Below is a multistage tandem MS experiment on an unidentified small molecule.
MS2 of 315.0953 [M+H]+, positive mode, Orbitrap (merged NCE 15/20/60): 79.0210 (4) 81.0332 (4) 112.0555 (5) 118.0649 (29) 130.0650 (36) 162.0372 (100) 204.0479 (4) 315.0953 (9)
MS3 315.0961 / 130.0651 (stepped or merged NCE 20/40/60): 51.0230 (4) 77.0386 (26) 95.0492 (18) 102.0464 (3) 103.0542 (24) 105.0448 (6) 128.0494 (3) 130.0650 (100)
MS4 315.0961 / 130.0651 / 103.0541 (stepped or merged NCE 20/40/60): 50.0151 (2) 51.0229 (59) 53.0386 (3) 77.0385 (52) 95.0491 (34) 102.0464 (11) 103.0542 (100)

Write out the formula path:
C17H16FN2OS+, minus C8H8FNOS gives C9H8N+, minus CHN gives C8H7+
Formula	C17H15FN2OS
Smiles	c1cc(F)ccc1NC(=O)CSc1c(C)[nH]c2ccccc12
